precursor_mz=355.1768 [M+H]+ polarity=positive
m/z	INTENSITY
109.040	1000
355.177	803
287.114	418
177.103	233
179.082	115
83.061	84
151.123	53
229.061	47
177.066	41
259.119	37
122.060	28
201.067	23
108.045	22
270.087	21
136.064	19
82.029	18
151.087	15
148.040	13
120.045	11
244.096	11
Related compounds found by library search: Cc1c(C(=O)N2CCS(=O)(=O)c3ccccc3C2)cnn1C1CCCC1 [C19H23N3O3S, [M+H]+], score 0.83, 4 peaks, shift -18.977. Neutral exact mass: 354.1692. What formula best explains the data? C19H22N4O3. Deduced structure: Cc1c(C(=O)Nc2ccc3c(c2)N(C)C(=O)CO3)cnn1C1CCCC1. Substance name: 1-cyclopentyl-5-methyl-N-(4-methyl-3-oxo-3,4-dihydro-2H-1,4-benzoxazin-6-yl)-1H-pyrazole-4-carboxamide. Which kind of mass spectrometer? Bruker timsTOF Pro 2. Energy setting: stepped 20/40/60 eV. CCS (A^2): 194.8.
